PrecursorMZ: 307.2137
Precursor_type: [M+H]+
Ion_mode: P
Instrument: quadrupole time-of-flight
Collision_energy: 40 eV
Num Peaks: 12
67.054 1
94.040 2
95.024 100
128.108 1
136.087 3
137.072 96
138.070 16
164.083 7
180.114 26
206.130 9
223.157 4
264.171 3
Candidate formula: C16H26N4O2. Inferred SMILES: CC(C)n1ccc(C(=O)N2CCN(C3CCOCC3)CC2)n1.
